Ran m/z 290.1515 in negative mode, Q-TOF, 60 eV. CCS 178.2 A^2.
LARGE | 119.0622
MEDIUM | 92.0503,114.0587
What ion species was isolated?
[M-H]-
Which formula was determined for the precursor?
C15H20N3O3-
Assign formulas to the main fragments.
119.0622 C7H7N2-; 92.0503 C6H6N-
What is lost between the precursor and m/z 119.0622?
C8H13NO3
Anyone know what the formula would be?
C15H21N3O3
Proposed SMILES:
O=C(Nc1ccc(C2CCC2)cn1)N1CC(O)CC1CO
